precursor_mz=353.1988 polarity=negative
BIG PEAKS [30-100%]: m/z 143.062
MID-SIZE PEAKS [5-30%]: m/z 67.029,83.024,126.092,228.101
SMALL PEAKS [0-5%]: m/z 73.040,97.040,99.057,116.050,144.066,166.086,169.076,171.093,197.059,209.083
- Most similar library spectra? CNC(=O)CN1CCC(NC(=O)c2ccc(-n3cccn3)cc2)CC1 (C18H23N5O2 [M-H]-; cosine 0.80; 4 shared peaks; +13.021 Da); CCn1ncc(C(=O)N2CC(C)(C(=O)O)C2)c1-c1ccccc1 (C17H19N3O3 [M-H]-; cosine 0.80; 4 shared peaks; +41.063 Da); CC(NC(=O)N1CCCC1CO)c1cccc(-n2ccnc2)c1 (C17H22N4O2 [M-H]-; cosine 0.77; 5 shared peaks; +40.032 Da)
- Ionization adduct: [M-H]-
- Neutral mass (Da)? 354.2056
- Empirical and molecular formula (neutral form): C20H26N4O2
- Precursor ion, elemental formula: C20H25N4O2-
- Any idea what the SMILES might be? CC(NC(=O)CNC(=O)C1CCCCC1)c1ccc(-n2ccnc2)cc1
- Instrument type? Bruker timsTOF Pro 2
- Collision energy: 60 eV
- CCS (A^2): 200.6
